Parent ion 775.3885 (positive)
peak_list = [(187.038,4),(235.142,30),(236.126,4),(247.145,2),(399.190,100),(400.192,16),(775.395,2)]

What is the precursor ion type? [2M+Na]+
Empirical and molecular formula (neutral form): C20H28N2O5
Output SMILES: COc1ccc(C(NC(=O)C2CCCN(C(=O)C(C)(C)C)C2)C(=O)O)cc1
Putative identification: 2-{[1-(2,2-dimethylpropanoyl)piperidin-3-yl]formamido}-2-(4-methoxyphenyl)acetic acid
Instrument: Bruker timsTOF Pro 2
Energy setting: stepped 20/40/60 eV
CCS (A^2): 281.4
